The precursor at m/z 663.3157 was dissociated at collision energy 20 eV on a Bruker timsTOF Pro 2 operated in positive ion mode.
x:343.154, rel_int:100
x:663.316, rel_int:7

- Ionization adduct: [2M+Na]+
- So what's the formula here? C19H20N4O
